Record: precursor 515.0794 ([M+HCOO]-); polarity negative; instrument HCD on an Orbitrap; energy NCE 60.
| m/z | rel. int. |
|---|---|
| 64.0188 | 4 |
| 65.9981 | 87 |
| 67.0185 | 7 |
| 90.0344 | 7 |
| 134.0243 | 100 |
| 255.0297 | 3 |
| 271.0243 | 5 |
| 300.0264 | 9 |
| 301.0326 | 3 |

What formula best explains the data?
C20H12F6N4O3
Canonical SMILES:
O=C(Nc1cnn(Cc2ccc(C(F)(F)F)cc2C(F)(F)F)c1)c1cc(-c2ccco2)on1
Known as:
Ceapin-A7
